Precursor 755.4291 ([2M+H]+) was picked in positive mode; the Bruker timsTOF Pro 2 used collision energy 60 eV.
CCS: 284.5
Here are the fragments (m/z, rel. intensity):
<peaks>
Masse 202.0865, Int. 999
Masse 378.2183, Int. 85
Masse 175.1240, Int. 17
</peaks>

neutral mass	377.2103
formula	C23H27N3O2
fragments	378.2183 C23H28N3O2+, 202.0865 C12H12NO2+
groups	amide, lactam, aniline nitrogen, benzene ring, piperazine
smiles	Cc1ccccc1N1CCN(C(=O)c2ccc(CN3CCCC3=O)cc2)CC1
